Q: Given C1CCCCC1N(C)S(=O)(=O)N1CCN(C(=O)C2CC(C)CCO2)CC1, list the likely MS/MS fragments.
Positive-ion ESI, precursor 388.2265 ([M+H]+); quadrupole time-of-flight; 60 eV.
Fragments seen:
High: [79.0548 [C6H7+] / 81.0706 [C6H9+] / 87.0923 [C4H11N2+] / 99.0810 [C6H11O+]]
Mid: [69.0707 [C5H9+] / 83.0863 [C6H11+] / 149.0380 [C4H9N2O2S+]]
Low: [71.0863 [C5H11+] / 77.0391 [C6H5+] / 83.0610 [C4H7N2+] / 85.0765 [C4H9N2+]]
CCS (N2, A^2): 196.3
